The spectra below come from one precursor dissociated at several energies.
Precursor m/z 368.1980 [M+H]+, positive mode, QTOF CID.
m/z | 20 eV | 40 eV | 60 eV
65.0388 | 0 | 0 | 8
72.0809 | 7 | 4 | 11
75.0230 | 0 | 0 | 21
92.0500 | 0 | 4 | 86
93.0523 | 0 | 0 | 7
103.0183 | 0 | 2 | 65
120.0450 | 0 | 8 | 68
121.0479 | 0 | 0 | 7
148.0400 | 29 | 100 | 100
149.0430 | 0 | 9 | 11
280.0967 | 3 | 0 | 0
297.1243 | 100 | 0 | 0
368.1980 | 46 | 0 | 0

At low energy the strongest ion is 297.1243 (C17H17N2O3+), but at high energy 148.0400 (C8H6NO2+) outgrows it.
Molecular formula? C21H25N3O3. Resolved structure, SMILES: COc1cccc(C(CNC(=O)c2cccc(C(N)=O)c2)N2CCCC2)c1.
